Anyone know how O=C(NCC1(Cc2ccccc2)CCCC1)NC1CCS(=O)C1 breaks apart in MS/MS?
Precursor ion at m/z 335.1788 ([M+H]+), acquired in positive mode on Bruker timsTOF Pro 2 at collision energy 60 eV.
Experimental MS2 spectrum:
68.0510=0.02 (C4H6N+)
70.0665=0.02 (C4H8N+)
74.0069=0.03 (C2H4NS+)
85.0117=0.87 (C4H5S+)
91.0554=1.00 (C7H7+)
92.0175=0.08 (C2H6NOS+)
102.0381=0.72 (C4H8NS+)
103.0219=0.41 (C4H7OS+)
105.0703=0.07 (C8H9+)
117.0713=0.03 (C9H9+)
120.0484=0.53 (C4H10NOS+)
146.0282=0.07 (C5H8NO2S+)
CCS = 260.9
